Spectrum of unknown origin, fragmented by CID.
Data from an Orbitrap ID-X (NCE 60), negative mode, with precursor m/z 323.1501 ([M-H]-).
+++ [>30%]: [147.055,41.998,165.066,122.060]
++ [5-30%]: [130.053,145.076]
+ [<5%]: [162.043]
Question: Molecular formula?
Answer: C18H20N4O2
Question: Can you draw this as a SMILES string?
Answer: Cc1cc(C)c(C(=O)NCCc2nc3ccccc3n2C)c(=O)[nH]1
